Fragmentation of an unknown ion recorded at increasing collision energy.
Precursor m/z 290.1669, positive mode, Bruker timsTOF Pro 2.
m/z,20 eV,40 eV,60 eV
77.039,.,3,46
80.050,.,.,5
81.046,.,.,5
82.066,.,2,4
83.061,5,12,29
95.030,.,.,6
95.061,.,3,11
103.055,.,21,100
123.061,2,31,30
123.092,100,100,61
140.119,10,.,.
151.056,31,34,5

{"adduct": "[M+H]+", "formula": "C16H20FN3O", "smiles": "C(CC)(NC1CCOc2ccc(F)cc21)c1nccn1C", "name": "6-fluoro-N-[1-(1-methyl-1H-imidazol-2-yl)propyl]-3,4-dihydro-2H-1-benzopyran-4-amine"}
